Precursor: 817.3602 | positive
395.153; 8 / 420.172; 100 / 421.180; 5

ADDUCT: [2M+Na]+
FORMULA: C19H23N7O3
INSTRUMENT: Bruker timsTOF Pro 2
COLLISION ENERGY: 20/40 eV combined
CCS: 281.4
